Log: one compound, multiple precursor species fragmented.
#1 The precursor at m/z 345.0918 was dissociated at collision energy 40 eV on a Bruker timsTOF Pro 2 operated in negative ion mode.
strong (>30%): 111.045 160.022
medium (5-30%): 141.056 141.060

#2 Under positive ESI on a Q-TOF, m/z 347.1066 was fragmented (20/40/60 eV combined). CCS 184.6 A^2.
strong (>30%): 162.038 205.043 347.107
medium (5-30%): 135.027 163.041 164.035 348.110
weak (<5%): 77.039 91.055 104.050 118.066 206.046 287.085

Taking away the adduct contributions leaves 346.0991 from 345.0918 as [M-H]-; 346.0993 from 347.1066 as [M+H]+.
Neutral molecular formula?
C17H18N2O4S
Top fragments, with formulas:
from the [M-H]- precursor, 160.022 C9H6NS-; 141.056 C7H9O3-; 111.045 C6H7O2-
SMILES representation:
O=C(O)CC1(NC(=O)c2cc(-c3ccccc3)ns2)CCOCC1
